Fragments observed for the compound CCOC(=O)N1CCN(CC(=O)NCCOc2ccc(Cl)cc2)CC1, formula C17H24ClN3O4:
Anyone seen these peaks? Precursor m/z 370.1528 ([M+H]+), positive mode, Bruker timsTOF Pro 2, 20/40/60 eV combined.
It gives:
strong (>30%): 171.1137 370.1535
medium (5-30%): 70.0653 97.0764 99.0921 125.0715 142.0758 143.0823 296.1160
weak (<5%): 84.0684 88.0395 114.0556 324.1119
